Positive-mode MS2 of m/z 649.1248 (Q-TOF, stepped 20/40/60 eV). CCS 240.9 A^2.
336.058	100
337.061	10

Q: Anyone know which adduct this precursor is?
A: [2M+Na]+
Q: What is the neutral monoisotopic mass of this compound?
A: 313.0674
Q: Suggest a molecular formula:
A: C13H10F3N3O3
